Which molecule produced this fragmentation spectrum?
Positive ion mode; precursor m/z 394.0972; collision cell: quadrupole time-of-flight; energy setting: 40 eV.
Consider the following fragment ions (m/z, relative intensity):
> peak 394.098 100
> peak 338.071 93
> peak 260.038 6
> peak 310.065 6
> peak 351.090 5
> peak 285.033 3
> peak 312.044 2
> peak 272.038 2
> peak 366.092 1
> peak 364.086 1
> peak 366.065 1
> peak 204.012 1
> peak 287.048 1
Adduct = [M+H]+
Formula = C19H15N5O3S
Smiles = O=c1[nH]c(-c2nnc(C3CC3)[nH]2)nc2cc(-c3ccc4c(c3)OCCO4)sc12
